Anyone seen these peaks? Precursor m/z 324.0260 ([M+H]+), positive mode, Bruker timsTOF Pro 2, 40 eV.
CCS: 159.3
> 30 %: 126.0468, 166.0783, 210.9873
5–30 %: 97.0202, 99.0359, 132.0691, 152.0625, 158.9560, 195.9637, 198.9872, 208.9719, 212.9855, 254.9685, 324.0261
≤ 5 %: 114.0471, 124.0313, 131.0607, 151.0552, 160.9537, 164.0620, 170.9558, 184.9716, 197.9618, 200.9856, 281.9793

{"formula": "C12H11BrFN5", "smiles": "Fc1cnc(N2CCCC2c2ncc(Br)cn2)nc1"}
